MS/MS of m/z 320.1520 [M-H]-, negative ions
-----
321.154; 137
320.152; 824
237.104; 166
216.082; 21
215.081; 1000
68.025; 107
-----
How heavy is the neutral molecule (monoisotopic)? 321.1590
Which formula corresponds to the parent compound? C18H19N5O
Label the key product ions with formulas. 237.104 C15H13N2O-; 215.081 C10H9N5O-; 68.025 C2H2N3-
From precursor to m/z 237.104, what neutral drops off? C3H5N3
Give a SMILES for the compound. Cc1ccc(CC(NC(=O)Cn2cncn2)c2ccccn2)cc1
MS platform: Bruker timsTOF Pro 2
Which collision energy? 20 eV
CCS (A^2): 179.6
